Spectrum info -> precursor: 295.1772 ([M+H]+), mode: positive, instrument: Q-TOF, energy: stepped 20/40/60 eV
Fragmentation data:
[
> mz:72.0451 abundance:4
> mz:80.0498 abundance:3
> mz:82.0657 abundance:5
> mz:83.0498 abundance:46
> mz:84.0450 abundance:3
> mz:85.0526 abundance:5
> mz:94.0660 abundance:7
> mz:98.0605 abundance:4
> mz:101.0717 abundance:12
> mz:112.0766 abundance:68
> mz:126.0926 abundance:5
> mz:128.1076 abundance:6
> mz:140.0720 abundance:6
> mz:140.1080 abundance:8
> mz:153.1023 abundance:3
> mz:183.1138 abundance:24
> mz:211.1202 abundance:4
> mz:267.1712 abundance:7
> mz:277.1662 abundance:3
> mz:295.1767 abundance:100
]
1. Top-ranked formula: C14H22N4O3
2. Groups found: amide; alcohol; morpholine
3. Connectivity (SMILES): C(CCO)c1cn(CC(=O)N2CCOCC2C2CC2)nn1
